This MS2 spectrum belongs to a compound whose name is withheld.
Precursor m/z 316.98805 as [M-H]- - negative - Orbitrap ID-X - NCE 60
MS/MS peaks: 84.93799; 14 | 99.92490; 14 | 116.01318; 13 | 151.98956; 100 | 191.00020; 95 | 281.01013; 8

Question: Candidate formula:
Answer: C15H8Cl2N2O2
Question: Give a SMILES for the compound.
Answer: c12ccc(Cl)cc1nc(Cc1nc3cc(Cl)ccc3o1)o2
Question: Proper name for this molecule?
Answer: 5-chloro-2-[(5-chloro-1,3-benzoxazol-2-yl)methyl]-1,3-benzoxazole
